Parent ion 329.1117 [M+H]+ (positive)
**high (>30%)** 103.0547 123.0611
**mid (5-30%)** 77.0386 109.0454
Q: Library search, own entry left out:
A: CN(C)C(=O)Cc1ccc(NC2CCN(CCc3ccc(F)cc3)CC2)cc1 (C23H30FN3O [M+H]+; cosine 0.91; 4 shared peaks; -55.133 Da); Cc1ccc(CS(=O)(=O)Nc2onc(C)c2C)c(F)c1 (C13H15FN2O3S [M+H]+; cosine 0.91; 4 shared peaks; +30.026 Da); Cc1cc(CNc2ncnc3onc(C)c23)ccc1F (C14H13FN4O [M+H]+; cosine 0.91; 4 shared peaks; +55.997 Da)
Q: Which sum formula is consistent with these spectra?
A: C15H15F3N2O3
Q: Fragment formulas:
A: 103.0547 C8H7+; 77.0386 C6H5+
Q: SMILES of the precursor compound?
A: Cc1onc(OC(F)F)c1NC(=O)CC(C)c1ccccc1F
Q: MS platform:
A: Bruker timsTOF Pro 2
Q: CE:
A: 40 eV
Q: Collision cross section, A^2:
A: 167.1
